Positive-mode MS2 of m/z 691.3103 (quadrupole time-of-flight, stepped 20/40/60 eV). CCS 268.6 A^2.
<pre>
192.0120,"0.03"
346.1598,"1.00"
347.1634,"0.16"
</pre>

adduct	[2M+H]+
neutral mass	345.1511
formula	C18H23N3O2S
fragments	192.0120 C9H6NO2S+
smiles	Cc1nc(-c2cc(C(=O)N3CCC4(CCN(C)CC4)C3)co2)cs1
